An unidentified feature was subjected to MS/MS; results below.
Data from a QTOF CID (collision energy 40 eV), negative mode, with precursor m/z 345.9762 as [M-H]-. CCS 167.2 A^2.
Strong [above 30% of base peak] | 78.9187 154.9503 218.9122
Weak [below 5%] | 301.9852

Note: [M-H]- assumed; M = 345.9762 + 1.0073 = 346.9835 Da.
Elemental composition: C12H14BrNO4S, +2.3 ppm, RDBE 6.
Fragment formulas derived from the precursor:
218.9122 C6H4BrO2S-, loss of C6H9NO2
154.9503 C6H4Br-, loss of C6H9NO4S
78.9187 Br-, loss of C12H13NO4S; bromide
Taken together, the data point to O=C(O)C1CCCCN1S(=O)(=O)c1ccc(Br)cc1 (C12H14BrNO4S).
